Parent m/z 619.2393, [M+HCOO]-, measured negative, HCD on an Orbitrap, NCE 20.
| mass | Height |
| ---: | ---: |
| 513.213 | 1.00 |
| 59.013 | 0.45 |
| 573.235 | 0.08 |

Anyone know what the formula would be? C30H38O11. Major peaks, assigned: 573.235 C30H37O11-; 513.213 C28H33O9-; 59.013 C2H3O2-. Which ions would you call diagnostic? 59.013 = acetate or sugar cross-ring ion. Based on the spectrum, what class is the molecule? Lipids and lipid-like molecules / Prenol lipids. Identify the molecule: Isochuanliansu. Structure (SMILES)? CC(=O)OC1CC(O)C23COC(O)C1(C)C2CC(O)C1(C)C2C(=O)CC(c4ccoc4)C2(C)C(OC(C)=O)C(=O)C13. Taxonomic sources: Melia azedarach.
